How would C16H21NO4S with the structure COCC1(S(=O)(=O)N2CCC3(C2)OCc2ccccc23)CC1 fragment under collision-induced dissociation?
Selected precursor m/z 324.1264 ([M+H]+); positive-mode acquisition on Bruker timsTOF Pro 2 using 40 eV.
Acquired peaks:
228.139 (100), 200.108 (58), 172.076 (17, C11H10NO+), 158.097 (11, C11H12N+), 157.089 (22, C11H11N+), 156.082 (12, C11H10N+), 144.082 (7, C10H10N+), 132.058 (21, C9H8O+), 131.086 (26, C10H11+), 129.071 (14, C10H9+), 117.071 (10, C9H9+), 91.054 (9, C7H7+)
Ion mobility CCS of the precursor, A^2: 169.8
